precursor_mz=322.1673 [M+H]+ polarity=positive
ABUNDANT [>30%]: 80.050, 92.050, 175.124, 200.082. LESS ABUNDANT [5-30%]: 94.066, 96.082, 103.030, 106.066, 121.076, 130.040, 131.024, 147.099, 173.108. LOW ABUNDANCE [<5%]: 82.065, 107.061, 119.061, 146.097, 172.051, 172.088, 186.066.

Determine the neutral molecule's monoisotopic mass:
321.1590
Neutral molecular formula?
C18H19N5O
Annotated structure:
N#Cc1ccnc(C(=O)NC2CCN(Cc3ccncc3)CC2)c1
Instrument:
Bruker timsTOF Pro 2
Collision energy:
40 eV
